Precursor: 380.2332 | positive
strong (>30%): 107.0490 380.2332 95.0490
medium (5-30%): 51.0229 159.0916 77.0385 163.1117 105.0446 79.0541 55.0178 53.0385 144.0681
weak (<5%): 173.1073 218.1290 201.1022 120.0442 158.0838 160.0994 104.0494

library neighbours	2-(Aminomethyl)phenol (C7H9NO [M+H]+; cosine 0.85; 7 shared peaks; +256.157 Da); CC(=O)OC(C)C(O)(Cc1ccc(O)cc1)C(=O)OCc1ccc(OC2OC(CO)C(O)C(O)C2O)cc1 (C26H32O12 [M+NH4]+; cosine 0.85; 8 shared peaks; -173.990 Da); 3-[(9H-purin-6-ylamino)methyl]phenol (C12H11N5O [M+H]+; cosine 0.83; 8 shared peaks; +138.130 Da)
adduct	[M+H]+
candidate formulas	C23H29N3O2 (-0.1 ppm), C15H30F5N3O2 (+0.3 ppm), C13H27F2N9O2 (+0.9 ppm), C13H30FN9OS (-5.0 ppm); 18 CHNOPSFCl formulas within 5 ppm
formula	C23H29N3O2
fragments	159.0916 C10H11N2+, 107.0490 C7H7O+, 95.0490 C6H7O+
smiles	CCCCOc1ccc(CNC(=O)CCc2ccc3nc(CC)[nH]c3c2)cc1
name	N-[(4-BUTOXYPHENYL)METHYL]-3-(2-ETHYL-1H-1,3-BENZODIAZOL-5-YL)PROPANAMIDE
instrument	Orbitrap ID-X, MSn scans merged into one pseudo-MS2
collision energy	merged NCE 20/40/45/60
